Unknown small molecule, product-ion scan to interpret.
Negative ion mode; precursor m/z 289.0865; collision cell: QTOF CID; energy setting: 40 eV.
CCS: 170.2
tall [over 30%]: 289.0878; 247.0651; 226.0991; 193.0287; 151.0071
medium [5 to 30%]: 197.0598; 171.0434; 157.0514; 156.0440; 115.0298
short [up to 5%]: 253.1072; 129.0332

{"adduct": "[M-H]-", "formula": "C14H15ClN4O", "smiles": "O=C(Nc1ccc(-n2cncn2)c(Cl)c1)C1CCCC1"}
